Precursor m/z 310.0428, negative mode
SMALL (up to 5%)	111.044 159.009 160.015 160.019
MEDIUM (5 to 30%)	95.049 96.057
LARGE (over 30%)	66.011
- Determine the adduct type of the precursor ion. [M-H]-
- Which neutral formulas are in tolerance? C13H14ClN3O2S (+1.8 ppm), C9H12F6NO2P (-2.9 ppm), C11H19ClNO3PS (-3.5 ppm), C11H16ClFNO4P (+3.6 ppm), C9H7F2N9S (-4.0 ppm); 70 CHNOPSFCl formulas within 10 ppm
- Composition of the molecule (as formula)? C13H14ClN3O2S
- Please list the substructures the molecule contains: sulfone; benzene ring; aryl chloride
- So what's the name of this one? 3-[(4-chloro-2,3-dihydro-1H-inden-1-yl)sulfonyl]-5-ethyl-4H-1,2,4-triazole
- Structure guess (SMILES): c1(CC)nnc(S(=O)(=O)C2CCc3c(Cl)cccc32)[nH]1
- MS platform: Bruker timsTOF Pro 2
- Energy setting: 40 eV
- Collision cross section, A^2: 167.4
